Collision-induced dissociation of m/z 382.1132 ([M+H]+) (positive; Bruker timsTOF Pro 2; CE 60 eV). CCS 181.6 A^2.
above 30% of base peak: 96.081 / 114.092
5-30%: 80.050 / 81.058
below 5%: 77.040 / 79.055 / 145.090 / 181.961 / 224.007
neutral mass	381.1052
precursor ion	C17H25BrN3O2+
fragments	114.092 C6H12NO+, 96.081 C6H10N+, 81.058 C5H7N+, 80.050 C5H6N+
formula	C17H24BrN3O2
rdbe	7
groups	amide, alcohol, tertiary amine, aniline nitrogen, benzene ring, pyrrolidine, aryl bromide
smiles	CN1CC(O)CC1(C)C(=O)NC1CCN(c2ccccc2Br)C1
